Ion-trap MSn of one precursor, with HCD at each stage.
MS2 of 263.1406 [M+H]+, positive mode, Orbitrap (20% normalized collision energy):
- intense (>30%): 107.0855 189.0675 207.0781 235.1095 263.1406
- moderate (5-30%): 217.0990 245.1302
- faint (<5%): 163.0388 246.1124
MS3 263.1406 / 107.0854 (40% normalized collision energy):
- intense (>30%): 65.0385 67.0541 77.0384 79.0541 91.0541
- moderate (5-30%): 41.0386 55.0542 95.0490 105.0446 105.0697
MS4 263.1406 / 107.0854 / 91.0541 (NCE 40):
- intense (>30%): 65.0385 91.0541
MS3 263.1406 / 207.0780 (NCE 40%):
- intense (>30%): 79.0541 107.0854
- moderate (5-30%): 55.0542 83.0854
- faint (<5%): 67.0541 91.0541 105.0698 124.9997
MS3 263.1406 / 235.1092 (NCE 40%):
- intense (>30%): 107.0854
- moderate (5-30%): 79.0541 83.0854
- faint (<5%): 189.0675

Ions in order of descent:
C12H24O4P+, minus C4H13O4P gives C8H11+, minus CH4 gives C7H7+
C12H24O4P+, minus C4H8 gives C8H16O4P+
C12H24O4P+, minus C2H4 gives C10H20O4P+
Q: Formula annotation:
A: C12H23O4P
Q: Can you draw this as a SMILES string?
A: CCOP(=O)(CC(=O)C1CCCCC1)OCC
Q: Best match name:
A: Diethyl (2-cyclohexyl-2-oxoethyl)phosphonate
